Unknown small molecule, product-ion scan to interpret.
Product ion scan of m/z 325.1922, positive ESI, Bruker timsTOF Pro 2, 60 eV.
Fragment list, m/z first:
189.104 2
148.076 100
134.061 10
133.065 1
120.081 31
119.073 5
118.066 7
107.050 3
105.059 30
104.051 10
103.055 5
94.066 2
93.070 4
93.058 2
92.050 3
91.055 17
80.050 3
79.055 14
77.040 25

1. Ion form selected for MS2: [M+H]+
2. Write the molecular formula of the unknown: C20H24N2O2
3. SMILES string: CN(C)c1ccc(C(=O)N2CCC(Oc3ccccc3)CC2)cc1
